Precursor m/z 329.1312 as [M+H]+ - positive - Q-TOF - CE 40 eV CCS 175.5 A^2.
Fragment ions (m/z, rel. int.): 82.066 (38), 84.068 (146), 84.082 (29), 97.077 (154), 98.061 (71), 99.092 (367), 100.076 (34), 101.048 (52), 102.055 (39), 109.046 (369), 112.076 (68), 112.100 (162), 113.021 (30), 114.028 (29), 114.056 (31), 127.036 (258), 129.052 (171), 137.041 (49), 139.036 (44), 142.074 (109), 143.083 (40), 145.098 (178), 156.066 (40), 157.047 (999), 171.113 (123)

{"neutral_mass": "328.1235", "fragments": "157.047 C8H7F2O+; 145.098 C6H13N2O2+; 129.052 C7H7F2+; 127.036 C7H5F2+; 99.092 C5H11N2+", "formula": "C15H18F2N2O4", "smiles": "OC(=O)CN1CCN(C(=O)C(C)Oc2cccc(F)c2F)CC1"}
